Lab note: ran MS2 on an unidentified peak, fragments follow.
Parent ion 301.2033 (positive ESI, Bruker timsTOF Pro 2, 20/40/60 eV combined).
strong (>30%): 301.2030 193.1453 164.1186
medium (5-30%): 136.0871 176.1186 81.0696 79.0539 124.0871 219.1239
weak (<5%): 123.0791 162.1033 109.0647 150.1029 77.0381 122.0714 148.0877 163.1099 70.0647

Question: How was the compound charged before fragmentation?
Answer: [M+H]+
Question: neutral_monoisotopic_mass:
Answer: 300.1950
Question: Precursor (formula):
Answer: C17H25N4O+
Question: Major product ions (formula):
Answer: 219.1239 C11H15N4O+, 193.1453 C10H17N4+, 176.1186 C10H14N3+, 164.1186 C9H14N3+, 136.0871 C7H10N3+, 124.0871 C6H10N3+, 81.0696 C6H9+, 79.0539 C6H7+
Question: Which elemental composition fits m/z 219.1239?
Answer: C11H15N4O+
Question: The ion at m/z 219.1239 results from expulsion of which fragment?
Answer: C6H10
Question: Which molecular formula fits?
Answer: C17H24N4O
Question: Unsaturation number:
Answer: 8
Question: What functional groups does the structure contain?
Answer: amide, piperidine
Question: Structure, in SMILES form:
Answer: O=C(C1CC1C1CC1)N1CCCC(c2nnc3n2CCC3)C1
Question: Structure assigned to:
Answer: 1-{[1,1'-bi(cyclopropane)]-2-carbonyl}-3-{5H,6H,7H-pyrrolo[2,1-c][1,2,4]triazol-3-yl}piperidine
